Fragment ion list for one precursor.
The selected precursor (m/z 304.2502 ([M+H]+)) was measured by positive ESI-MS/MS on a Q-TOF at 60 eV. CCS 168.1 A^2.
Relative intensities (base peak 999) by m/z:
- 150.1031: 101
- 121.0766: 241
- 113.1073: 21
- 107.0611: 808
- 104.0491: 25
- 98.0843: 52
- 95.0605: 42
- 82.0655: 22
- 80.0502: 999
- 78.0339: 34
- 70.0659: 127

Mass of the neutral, [M+H]+ basis: 304.2502 - 1.0073 = 303.2429 Da
Tolerance 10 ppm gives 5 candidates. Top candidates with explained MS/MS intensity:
C14H30FN5O -1.7 ppm, 9%
C17H29N5 +2.1 ppm, 100%
C16H34ClN3 -4.0 ppm, 8%
C16H33NO4 +6.5 ppm, 5%
C14H33N5S -9.0 ppm, 9%
Result: C17H29N5 explains the most MS/MS signal at +2.1 ppm, RDBE 6.
Peak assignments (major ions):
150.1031 C8H12N3+, loss of C9H18N2
121.0766 C7H9N2+, loss of C10H21N3
107.0611 C6H7N2+, loss of C11H23N3
98.0843 C5H10N2+, loss of C12H20N3
95.0605 C5H7N2+, loss of C12H23N3
80.0502 C5H6N+, loss of C12H24N4
78.0339 C5H4N+, loss of C12H26N4
70.0659 C4H8N+, loss of C13H22N4
Product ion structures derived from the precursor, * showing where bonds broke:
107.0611 *Cc1ccnc(N)c1
98.0843 *N1CCN(C)CC1
95.0605 *c1ccnc(N)c1
78.0339 *c1ccnc(*)c1
Candidate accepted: CN1CCN(CC2CCCN(Cc3ccnc(N)c3)C2)CC1, C17H29N5.
